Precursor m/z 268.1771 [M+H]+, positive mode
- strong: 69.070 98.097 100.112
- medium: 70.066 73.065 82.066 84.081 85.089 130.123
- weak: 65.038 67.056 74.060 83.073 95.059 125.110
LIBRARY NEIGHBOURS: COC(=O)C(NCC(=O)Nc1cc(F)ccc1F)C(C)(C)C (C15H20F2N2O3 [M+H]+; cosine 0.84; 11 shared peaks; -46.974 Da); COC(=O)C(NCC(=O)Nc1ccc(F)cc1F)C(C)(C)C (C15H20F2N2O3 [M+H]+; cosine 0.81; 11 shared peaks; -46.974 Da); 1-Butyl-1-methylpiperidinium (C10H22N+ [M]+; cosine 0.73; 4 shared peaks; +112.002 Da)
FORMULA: C12H21N5O2
PRECURSOR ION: C12H22N5O2+
FRAGMENTS: 100.112 C6H14N+, 98.097 C6H12N+, 69.070 C5H9+
RDBE: 5
SMILES: COC(=O)C(NCc1nnnn1C1CC1)C(C)(C)C
NAME: methyl 2-{[(1-cyclopropyl-1H-1,2,3,4-tetrazol-5-yl)methyl]amino}-3,3-dimethylbutanoate
INSTRUMENT: Bruker timsTOF Pro 2
COLLISION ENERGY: 60 eV
CCS: 164.2
